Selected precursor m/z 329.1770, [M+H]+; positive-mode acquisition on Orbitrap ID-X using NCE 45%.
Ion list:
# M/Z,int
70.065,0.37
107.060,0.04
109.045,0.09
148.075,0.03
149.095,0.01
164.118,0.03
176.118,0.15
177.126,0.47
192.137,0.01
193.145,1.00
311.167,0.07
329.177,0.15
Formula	C18H21FN4O
Smiles	Cc1cc(N2CCCC2)nc(CNC(=O)Cc2ccc(F)cc2)n1
